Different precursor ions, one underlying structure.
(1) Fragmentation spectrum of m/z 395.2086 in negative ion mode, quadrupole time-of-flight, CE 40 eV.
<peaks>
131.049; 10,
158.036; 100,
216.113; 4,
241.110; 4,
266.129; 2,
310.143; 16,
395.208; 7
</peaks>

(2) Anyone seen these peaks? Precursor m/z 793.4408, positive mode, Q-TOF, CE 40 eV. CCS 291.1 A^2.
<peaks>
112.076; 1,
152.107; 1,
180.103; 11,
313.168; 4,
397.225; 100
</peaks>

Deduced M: 396.2159 from 395.2086 as [M-H]-, 396.2168 from 793.4408 as [2M+H]+.
1. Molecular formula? C22H28N4O3
2. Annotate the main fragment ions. from the [2M+H]+ precursor, 397.225 C22H29N4O3+; 313.168 C17H21N4O2+; 180.103 C10H14NO2+
3. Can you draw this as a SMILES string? CC(C)(C)c1nc(-c2ccc(NC(=O)C3CCN(C(=O)C4CC4)CC3)cc2)no1
